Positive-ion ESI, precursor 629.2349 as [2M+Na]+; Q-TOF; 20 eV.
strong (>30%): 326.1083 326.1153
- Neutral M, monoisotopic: 303.1219
- Predicted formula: C15H17N3O4
- Double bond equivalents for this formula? 9
